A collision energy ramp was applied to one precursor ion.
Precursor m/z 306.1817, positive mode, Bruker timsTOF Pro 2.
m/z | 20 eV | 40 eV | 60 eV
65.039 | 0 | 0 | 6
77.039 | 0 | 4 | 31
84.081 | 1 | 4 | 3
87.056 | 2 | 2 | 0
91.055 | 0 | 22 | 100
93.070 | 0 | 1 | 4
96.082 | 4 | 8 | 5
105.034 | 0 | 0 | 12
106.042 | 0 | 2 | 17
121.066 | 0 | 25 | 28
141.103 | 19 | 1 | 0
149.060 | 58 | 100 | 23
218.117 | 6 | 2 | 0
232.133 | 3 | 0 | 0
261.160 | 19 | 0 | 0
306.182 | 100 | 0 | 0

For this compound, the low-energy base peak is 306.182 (C16H24N3O3+) and the high-energy base peak is 91.055 (C7H7+).
Which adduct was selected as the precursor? [M+H]+
What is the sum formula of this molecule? C16H23N3O3
Putative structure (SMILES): COc1cc(C(=O)NC2CCN(CC(N)=O)CC2)ccc1C
